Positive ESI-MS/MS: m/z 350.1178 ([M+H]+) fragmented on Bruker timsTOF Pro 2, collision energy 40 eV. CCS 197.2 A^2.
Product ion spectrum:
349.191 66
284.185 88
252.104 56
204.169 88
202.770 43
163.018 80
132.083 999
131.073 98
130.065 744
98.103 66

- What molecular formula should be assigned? C16H19N3O4S
- Annotated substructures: amide, secondary amine, sulfonamide, benzene ring, furan
- Any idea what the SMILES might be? c1cc(CNS(C)(=O)=O)oc1C(=O)NCc1ccc2c(c1)CNC2
